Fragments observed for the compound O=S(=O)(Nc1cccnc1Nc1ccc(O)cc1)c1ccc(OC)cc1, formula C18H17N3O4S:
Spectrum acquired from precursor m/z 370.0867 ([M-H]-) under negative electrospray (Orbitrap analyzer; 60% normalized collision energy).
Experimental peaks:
**+++ (over 30%)** 63.962 / 171.012
**++ (5 to 30%)** 93.034 / 108.022 / 155.989 / 196.051 / 197.059 / 198.067
**+ (up to 5%)** 92.026 / 107.050 / 123.045
